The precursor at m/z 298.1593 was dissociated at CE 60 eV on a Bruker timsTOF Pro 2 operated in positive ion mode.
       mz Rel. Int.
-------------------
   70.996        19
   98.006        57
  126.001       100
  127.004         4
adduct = [M+H]+
fragments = 126.001 C5H4NOS+, 98.006 C4H4NS+
formula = C14H23N3O2S
smiles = c1(C)ncsc1C(=O)NCC1CN(CC(C)C)CCO1
